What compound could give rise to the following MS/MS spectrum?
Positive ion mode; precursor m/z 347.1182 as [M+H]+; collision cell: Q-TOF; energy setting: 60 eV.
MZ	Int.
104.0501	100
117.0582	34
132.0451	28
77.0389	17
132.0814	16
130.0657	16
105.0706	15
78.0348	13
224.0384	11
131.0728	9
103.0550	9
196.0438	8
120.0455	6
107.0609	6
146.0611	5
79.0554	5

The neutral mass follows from [M+H]+ as 347.1182 - 1.0073 = 346.1109 Da.
Taking C16H18N4O3S from the 90 candidates at 10 ppm (+2.8 ppm error, RDBE 10).
Product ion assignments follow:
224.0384 C10H10NO3S+, loss of C6H9N3
132.0814 C9H10N+, loss of C7H9N3O3S
132.0451 C8H6NO+, loss of C8H13N3O2S
131.0728 C9H9N+, loss of C7H10N3O3S
130.0657 C9H8N+, loss of C7H11N3O3S
117.0582 C8H7N+, loss of C8H12N3O3S
104.0501 C7H6N+, loss of C9H13N3O3S
78.0348 C5H4N+, loss of C11H15N3O3S
77.0389 C6H5+, loss of C10H14N4O3S; phenyl
Product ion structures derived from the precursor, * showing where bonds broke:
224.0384 *C(=O)c1cccc(N2CCCS2(=O)=O)c1
77.0389 *c1cccc(*)c1
Result: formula C16H18N4O3S, SMILES c1(C)cc(C)nc(NC(=O)c2cccc(N3CCCS3(=O)=O)c2)n1
